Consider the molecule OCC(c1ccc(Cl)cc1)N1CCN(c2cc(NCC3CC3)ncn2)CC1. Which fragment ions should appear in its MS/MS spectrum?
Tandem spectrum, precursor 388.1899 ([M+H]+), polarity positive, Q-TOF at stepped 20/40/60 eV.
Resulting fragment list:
strong (>30%): 388.1905
medium (5-30%): 137.0829 149.0864 177.1124 191.1295 234.1717 334.1434
